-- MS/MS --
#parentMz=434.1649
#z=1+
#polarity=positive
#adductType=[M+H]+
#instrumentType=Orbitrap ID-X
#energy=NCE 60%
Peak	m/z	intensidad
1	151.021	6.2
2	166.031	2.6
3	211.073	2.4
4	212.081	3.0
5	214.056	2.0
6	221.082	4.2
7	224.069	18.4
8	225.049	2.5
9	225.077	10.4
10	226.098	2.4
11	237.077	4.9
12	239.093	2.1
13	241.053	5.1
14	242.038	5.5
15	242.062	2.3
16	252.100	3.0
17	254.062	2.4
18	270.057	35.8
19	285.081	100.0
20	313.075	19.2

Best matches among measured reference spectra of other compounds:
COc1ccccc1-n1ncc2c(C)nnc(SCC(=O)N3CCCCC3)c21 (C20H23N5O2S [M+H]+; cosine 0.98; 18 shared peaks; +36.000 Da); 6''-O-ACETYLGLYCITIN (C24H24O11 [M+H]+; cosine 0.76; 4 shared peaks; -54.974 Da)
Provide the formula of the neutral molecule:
C23H23N5O2S
Q: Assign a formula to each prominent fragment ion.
313.075 C15H13N4O2S+; 285.081 C14H13N4OS+; 242.038 C12H8N3OS+; 237.077 C13H9N4O+; 225.077 C12H9N4O+
Propose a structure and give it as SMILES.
COc1ccccc1-n1ncc2c(C)nnc(SCC(=O)Nc3cccc(C)c3C)c21
